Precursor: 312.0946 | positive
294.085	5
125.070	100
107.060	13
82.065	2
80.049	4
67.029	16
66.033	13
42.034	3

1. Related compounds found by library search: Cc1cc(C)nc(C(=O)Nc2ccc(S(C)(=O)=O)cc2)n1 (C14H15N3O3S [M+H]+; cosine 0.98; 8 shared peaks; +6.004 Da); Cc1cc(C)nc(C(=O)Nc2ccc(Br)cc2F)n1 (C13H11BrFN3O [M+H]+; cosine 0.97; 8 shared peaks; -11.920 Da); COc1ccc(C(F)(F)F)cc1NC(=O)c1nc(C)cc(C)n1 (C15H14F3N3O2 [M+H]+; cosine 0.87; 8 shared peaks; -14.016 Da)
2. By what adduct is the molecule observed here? [M+H]+
3. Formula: C14H12F3N3O2
4. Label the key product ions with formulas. 294.085 C14H11F3N3O+; 107.060 C6H7N2+; 80.049 C5H6N+
5. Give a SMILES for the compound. Cc1cc(C)nc(C(=O)Nc2ccc(OC(F)(F)F)cc2)n1
6. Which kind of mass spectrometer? Orbitrap ID-X
7. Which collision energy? 60% (normalized)
